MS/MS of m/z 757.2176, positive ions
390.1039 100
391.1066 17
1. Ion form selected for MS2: [2M+Na]+
2. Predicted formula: C17H16F3N3O3
3. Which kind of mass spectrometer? Bruker timsTOF Pro 2
4. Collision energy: 40 eV
5. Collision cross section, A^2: 263.9
